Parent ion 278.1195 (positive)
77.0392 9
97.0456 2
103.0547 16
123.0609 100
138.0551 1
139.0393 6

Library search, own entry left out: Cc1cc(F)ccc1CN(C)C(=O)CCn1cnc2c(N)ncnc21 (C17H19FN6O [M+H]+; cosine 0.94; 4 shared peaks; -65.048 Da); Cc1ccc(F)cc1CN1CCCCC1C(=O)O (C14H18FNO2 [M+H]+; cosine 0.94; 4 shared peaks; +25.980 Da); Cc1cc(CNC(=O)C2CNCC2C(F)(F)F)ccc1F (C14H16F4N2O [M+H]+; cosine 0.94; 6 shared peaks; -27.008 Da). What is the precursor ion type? [M+H]+. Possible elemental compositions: C15H16FNO3 (+2.9 ppm), C10H17ClFN5O (+6.0 ppm), C13H13F2N5 (-6.1 ppm), C8H19N7S2 (-7.6 ppm); 21 CHNOPSFCl formulas within 10 ppm. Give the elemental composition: C15H16FNO3. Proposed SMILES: O=C(NCc1ccc(C)c(F)c1)c1oc(CO)cc1C. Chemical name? N-[(3-fluoro-4-methylphenyl)methyl]-5-(hydroxymethyl)-3-methylfuran-2-carboxamide. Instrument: Bruker timsTOF Pro 2. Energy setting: 40 eV. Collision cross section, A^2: 167.9.
